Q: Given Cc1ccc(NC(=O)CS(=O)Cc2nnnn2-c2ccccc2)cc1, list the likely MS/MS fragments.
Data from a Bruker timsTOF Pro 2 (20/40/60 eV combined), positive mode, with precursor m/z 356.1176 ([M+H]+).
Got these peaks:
77.039; 42 / 108.081; 52 / 117.058; 44 / 119.060; 32 / 131.061; 55 / 132.067; 30 / 146.061; 100 / 150.037; 30 / 150.092; 65 / 164.017; 29 / 177.078; 50 / 207.035; 65
Ion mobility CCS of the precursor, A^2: 180.9
